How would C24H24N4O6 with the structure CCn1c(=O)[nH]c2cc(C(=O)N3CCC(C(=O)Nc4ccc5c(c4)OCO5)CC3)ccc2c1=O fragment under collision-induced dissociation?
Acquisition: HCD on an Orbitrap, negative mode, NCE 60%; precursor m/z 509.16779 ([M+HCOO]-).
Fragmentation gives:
41.99812   4 CNO-
108.04537   6 C6H6NO-
134.02461   8 C7H4NO2-
136.04019   9 C7H6NO2-
161.03569   15 C8H5N2O2-
189.06725   100 C10H9N2O2-
214.06245   5 C11H8N3O2-
232.07362   8 C11H10N3O3-
244.07329   4 C12H10N3O3-
298.08472   2 C15H12N3O4-
298.12176   6
300.13730   5
326.11649   14
